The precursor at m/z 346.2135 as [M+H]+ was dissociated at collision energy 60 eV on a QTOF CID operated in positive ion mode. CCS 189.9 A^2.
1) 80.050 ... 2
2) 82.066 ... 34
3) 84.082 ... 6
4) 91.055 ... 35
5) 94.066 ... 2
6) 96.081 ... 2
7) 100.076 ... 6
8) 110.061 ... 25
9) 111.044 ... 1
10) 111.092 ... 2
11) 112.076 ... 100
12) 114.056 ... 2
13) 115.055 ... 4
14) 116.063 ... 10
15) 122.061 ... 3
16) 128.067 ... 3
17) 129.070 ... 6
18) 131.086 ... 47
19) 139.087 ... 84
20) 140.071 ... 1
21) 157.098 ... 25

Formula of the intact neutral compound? C19H27N3O3. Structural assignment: NC(=O)C1(O)CCCN(CCC(=O)NC2CCCc3ccccc32)C1. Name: 3-hydroxy-1-{2-[(1,2,3,4-tetrahydronaphthalen-1-yl)carbamoyl]ethyl}piperidine-3-carboxamide.
